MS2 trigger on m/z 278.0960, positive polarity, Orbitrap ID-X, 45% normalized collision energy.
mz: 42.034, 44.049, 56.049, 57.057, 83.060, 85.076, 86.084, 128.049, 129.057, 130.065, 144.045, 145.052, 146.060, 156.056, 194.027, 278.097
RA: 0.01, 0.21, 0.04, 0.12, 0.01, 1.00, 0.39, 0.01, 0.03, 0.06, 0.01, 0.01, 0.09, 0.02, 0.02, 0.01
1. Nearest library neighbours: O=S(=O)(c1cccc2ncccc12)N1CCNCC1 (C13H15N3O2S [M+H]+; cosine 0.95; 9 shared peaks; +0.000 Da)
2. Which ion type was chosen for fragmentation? [M+H]+
3. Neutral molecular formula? C13H15N3O2S
4. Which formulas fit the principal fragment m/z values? 130.065 C9H8N+, 86.084 C4H10N2+, 85.076 C4H9N2+, 57.057 C3H7N+, 56.049 C3H6N+, 44.049 C2H6N+
5. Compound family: Organoheterocyclic compounds > Isoquinolines and derivatives
6. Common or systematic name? C-1
7. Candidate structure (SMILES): O=S(=O)(c1cccc2cnccc12)N1CCNCC1
